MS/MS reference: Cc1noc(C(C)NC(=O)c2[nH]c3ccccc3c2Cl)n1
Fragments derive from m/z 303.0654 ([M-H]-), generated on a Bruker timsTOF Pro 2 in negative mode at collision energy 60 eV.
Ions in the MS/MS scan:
111.0204:3 150.0124:100 175.0076:19
Collision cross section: 174.5
